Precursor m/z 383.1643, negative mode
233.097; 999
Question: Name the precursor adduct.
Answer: [M+HCOO]-
Question: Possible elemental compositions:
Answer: C17H26N2O3S (-0.9 ppm), C7H22ClF3N10 (-2.5 ppm), C17H24ClFN4 (-3.7 ppm); 45 CHNOPSFCl formulas within 10 ppm
Question: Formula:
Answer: C17H26N2O3S
Question: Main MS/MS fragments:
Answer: 233.097 C9H17N2O3S-
Question: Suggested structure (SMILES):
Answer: O=C(NCCS(=O)(=O)CCc1ccccc1)N1CCCCCC1
Question: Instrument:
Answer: Bruker timsTOF Pro 2
Question: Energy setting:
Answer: 20 eV
Question: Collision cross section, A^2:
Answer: 191.7
